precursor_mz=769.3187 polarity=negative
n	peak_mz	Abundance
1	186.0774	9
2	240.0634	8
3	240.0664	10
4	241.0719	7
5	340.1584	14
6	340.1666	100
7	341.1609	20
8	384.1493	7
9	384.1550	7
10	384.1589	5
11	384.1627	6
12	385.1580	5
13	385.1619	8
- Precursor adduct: [2M-H]-
- What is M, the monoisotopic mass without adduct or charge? 385.1613
- Composition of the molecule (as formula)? C18H22F3N3O3
- Output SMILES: CN1CCN(c2ccc(C(F)(F)F)cc2CNC(=O)C2(C(=O)O)CC2)CC1
- Instrument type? Bruker timsTOF Pro 2
- Collision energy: 60 eV
- CCS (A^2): 260.7
